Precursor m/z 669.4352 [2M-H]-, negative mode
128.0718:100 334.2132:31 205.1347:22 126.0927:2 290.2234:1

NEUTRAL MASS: 335.2209
FORMULA: C18H29N3O3
FRAGMENTS: 334.2132 C18H28N3O3-, 205.1347 C12H17N2O-, 128.0718 C6H10NO2-
SMILES: Cc1nn(CC(C)C)c(C)c1CCC(=O)N1CCCCC1C(=O)O
INSTRUMENT: Bruker timsTOF Pro 2
COLLISION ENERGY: 60 eV
CCS: 259.6
